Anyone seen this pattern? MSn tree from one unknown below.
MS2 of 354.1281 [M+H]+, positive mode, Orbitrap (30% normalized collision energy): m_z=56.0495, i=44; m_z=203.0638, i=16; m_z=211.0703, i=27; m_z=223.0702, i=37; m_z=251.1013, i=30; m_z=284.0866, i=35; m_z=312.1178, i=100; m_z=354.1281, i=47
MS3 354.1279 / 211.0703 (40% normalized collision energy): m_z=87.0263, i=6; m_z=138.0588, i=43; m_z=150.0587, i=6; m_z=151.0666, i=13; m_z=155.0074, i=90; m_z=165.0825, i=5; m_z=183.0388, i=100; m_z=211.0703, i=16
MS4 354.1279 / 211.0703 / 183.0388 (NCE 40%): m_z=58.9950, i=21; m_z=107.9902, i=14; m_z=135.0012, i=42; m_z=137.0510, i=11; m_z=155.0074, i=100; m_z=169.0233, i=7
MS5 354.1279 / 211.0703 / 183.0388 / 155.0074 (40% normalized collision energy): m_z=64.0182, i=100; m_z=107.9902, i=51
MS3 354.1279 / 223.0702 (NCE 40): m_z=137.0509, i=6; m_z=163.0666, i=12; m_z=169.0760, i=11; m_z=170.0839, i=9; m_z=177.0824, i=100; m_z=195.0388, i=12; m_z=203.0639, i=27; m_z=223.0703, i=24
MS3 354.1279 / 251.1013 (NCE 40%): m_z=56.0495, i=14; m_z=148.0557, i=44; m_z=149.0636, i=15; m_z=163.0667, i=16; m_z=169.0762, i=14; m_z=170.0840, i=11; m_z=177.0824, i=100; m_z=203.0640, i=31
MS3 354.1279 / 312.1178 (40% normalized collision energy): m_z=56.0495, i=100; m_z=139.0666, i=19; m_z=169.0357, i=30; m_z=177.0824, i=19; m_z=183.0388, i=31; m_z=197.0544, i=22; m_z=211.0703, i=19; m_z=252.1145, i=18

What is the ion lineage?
C16H21FN3O3S+, minus C6H9NO3 gives C10H12FN2S+, minus C2H4 gives C8H8FN2S+, minus C2H4 gives C6H4FN2S+
C16H21FN3O3S+, minus C5H9NO3 gives C11H12FN2S+
C16H21FN3O3S+, minus C3H5NO3 gives C13H16FN2S+
C16H21FN3O3S+, minus C2H2O gives C14H19FN3O2S+
Question: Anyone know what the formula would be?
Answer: C16H20FN3O3S
Question: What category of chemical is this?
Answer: Thiazinanes / Thiomorpholines
Question: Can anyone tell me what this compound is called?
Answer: Sutezolid
Question: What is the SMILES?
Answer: CC(=O)NCC1CN(c2ccc(N3CCSCC3)c(F)c2)C(=O)O1
